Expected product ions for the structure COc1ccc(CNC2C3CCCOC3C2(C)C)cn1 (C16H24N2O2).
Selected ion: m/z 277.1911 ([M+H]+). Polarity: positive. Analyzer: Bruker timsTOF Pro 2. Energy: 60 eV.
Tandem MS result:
122.061 : 100
94.066 : 91
93.058 : 24
92.050 : 11
81.034 : 3
79.042 : 3
79.019 : 5
78.034 : 13
77.040 : 4
